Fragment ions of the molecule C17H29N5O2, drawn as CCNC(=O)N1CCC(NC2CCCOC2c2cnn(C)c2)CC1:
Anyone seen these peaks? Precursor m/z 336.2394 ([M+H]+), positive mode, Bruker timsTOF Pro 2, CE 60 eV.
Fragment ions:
80.050:28[C5H6N+] 82.066:119[C5H8N+] 83.050:26[C5H7O+] 83.062:62[C4H7N2+] 84.081:161[C5H10N+] 92.050:24[C6H6N+] 93.057:29[C6H7N+] 95.061:999[C5H7N2+] 105.046:24[C6H5N2+] 109.041:39[C5H5N2O+] 109.077:158[C6H9N2+] 119.061:36[C7H7N2+] 120.082:24[C8H10N+] 121.077:60[C7H9N2+] 123.058:22[C6H7N2O+] 127.087:43[C6H11N2O+] 131.059:32 137.072:217[C7H9N2O+] 165.103:99[C9H13N2O+] 167.119:55[C9H15N2O+]
Collision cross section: 178.9
